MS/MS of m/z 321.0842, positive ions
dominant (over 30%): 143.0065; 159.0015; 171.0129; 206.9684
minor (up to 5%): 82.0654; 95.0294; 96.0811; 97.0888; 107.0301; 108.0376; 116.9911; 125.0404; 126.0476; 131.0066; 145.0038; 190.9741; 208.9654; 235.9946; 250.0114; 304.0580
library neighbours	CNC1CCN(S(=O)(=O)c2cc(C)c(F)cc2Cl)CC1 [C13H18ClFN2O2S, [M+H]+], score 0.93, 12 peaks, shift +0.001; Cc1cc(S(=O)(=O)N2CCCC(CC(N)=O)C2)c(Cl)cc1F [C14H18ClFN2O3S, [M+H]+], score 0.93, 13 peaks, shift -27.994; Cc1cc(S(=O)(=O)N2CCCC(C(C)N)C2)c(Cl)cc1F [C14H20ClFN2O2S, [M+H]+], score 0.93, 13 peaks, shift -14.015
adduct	[M+H]+
neutral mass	320.0762
formula	C13H18ClFN2O2S
precursor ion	C13H19ClFN2O2S+
fragments	250.0114 C9H10ClFNO2S+; 206.9684 C7H5ClFO2S+; 143.0065 C7H5ClF+; 131.0066 C6H5ClF+; 107.0301 C7H4F+; 96.0811 C6H10N+
smiles	Cc1cc(S(=O)(=O)N2CCC(N)CC2C)c(Cl)cc1F
instrument	Bruker timsTOF Pro 2
collision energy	40 eV
ccs	169.4
